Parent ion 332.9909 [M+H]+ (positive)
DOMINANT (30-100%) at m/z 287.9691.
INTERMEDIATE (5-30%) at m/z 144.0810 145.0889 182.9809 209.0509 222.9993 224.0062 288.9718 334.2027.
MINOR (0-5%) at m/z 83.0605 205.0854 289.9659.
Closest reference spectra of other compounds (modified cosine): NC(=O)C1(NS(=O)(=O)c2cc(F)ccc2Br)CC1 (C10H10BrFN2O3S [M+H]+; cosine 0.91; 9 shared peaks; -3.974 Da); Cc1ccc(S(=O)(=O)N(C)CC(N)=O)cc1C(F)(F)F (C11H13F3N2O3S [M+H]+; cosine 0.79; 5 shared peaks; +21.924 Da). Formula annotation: C11H13BrN2O3S. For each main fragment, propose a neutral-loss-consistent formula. 287.9691 C10H11BrNO2S+; 209.0509 C10H11NO2S+; 83.0605 C4H7N2+. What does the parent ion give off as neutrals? CH3NO (formamide (or NH3 + CO)) to 287.9691. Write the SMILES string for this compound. Cc1cc(Br)ccc1S(=O)(=O)NC1(C(N)=O)CC1. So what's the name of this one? 1-(4-bromo-2-methylbenzenesulfonamido)cyclopropane-1-carboxamide. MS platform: Bruker timsTOF Pro 2. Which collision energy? 20 eV. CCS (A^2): 190.1.
